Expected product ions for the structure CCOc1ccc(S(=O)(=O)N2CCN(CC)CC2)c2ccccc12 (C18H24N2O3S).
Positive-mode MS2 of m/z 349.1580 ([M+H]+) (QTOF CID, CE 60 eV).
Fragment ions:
70.0651(4) 72.0808(38) 77.0386(5) 84.0683(3) 84.0807(6) 89.0386(2) 99.0918(11) 103.0545(21) 105.0337(15) 113.1076(4) 115.0545(100) 131.0495(40) 142.0426(3) 143.0496(78) 159.0446(59) 171.0811(7)
CCS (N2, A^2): 183.1
